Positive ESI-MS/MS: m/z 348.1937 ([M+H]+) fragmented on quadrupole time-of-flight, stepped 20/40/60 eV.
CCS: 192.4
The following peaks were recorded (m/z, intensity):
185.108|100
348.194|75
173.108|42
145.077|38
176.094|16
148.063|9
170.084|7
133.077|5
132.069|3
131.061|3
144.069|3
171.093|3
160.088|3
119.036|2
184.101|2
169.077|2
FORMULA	C19H21N7
SMILES	CCn1cnc2c(NCc3ccc4c(c3)nc(C)n4C3CC3)ncnc21
